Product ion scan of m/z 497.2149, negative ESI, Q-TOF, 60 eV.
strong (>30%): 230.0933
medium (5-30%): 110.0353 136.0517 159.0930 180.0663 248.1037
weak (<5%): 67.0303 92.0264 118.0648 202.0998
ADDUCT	[2M-H]-
FORMULA	C12H15N3O3
PRECURSOR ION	C24H29N6O6-
SMILES	O=C(NC1CC2CC(C(=O)O)CC21)c1ccn[nH]1
